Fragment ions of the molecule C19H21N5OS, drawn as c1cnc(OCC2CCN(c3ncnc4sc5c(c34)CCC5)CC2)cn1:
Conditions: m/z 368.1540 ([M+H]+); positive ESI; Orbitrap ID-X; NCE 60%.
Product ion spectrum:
# intense
204.0590 [C10H10N3S+], 218.0748 [C11H12N3S+], 272.1218 [C15H18N3S+]
# moderate
79.0540 [C6H7+], 81.0696 [C6H9+], 175.0325 [C9H7N2S+], 189.0354 [C9H7N3S+], 192.0589 [C9H10N3S+], 230.0748 [C12H12N3S+], 244.0903 [C13H14N3S+]
# faint
69.0696 [C5H9+], 216.0592 [C11H10N3S+]
